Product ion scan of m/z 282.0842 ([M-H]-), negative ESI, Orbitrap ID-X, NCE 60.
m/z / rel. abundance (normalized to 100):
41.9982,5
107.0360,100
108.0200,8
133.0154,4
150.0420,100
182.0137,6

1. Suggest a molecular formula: C10H13N5O5
2. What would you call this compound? isoguanosine
3. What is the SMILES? C1(CO)OC(n2cnc3c(N)[nH]c(=O)nc32)C(O)C1O
